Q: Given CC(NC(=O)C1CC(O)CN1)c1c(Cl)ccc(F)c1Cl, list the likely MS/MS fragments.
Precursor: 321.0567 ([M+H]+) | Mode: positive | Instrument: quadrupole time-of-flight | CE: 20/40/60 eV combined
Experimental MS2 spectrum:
mzs: [68.0503, 86.0606, 120.0379, 135.0003, 136.0081, 155.0066, 190.9833, 208.0094, 321.0569]
intensities: [8, 100, 4, 2, 4, 6, 22, 18, 60]
Ion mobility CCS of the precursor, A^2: 170.8
